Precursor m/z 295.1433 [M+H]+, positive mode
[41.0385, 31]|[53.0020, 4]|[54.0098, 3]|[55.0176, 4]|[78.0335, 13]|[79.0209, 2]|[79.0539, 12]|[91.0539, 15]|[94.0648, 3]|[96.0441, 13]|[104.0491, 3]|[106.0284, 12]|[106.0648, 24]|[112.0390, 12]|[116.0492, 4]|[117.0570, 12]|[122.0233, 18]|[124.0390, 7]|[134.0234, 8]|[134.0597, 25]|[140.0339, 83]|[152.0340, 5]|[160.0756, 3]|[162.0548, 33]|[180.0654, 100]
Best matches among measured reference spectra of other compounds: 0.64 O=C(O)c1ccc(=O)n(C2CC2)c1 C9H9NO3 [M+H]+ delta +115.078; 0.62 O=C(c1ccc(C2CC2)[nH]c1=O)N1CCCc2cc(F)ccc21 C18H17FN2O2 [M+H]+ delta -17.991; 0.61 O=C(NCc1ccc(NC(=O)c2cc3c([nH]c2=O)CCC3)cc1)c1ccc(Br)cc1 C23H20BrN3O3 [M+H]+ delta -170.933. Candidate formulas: C18H18N2O2 (-2.7 ppm), C10H20ClFN6O (-3.7 ppm), C12H23ClN2O4 (+4.7 ppm); 12 CHNOPSFCl formulas within 5 ppm. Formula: C18H18N2O2. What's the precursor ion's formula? C18H19N2O2+. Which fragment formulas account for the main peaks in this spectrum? 162.0548 C9H8NO2+; 134.0597 C8H8NO+; 122.0233 C6H4NO2+; 106.0648 C7H8N+; 41.0385 C3H5+. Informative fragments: 91.0539 = benzyl/tropylium. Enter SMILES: CC1CN(C(=O)c2cccn(C3CC3)c2=O)c2ccccc21. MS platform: Orbitrap ID-X. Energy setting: 60% (normalized).
